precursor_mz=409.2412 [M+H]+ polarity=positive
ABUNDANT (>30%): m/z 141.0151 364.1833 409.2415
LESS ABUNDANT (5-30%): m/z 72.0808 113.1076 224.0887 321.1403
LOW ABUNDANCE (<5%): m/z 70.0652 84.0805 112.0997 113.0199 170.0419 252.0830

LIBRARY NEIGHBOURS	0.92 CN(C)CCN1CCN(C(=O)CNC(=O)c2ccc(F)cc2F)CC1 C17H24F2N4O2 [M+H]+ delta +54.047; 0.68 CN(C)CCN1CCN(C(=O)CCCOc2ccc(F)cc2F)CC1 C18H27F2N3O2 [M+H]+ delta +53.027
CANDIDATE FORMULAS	C13H32ClF3N8O (-0.1 ppm), C21H30F2N4O2 (+0.6 ppm), C23H36O4S (+1.2 ppm), C15H33ClN8O3 (-6.1 ppm); 63 CHNOPSFCl formulas within 10 ppm
FORMULA	C21H30F2N4O2
FRAGMENTS	364.1833 C19H24F2N3O2+; 224.0887 C12H12F2NO+; 141.0151 C7H3F2O+; 113.1076 C6H13N2+; 72.0808 C4H10N+
NEUTRAL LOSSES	C2H7N (dimethylamine or ethylamine) to 364.1833
GROUPS	amide; tertiary amine; benzene ring; piperidine; piperazine; aryl fluoride
SMILES	CN(C)CCN1CCN(C(=O)C2CCN(C(=O)c3ccc(F)cc3F)CC2)CC1
INSTRUMENT	Bruker timsTOF Pro 2
COLLISION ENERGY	stepped 20/40/60 eV
CCS	186.4
